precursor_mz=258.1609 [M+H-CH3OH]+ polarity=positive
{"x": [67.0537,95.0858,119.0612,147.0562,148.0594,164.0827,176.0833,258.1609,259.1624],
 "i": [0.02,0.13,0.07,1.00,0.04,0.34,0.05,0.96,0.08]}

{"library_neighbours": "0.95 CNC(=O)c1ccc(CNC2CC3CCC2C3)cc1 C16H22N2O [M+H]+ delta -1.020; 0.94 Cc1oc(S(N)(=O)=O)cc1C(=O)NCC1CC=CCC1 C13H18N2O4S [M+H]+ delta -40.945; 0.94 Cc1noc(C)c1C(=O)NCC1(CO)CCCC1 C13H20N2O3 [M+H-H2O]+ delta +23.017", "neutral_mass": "289.1790", "formula": "C16H23N3O2", "fragments": "164.0827 C8H10N3O+, 147.0562 C8H7N2O+, 95.0858 C7H11+", "groups": "amide, methoxy, pyrimidine", "smiles": "COC1(CNC(=O)c2cnc(C3CC3)nc2)CCCCC1", "instrument": "Bruker timsTOF Pro 2", "collision_energy": "20 eV", "ccs": "165.6"}
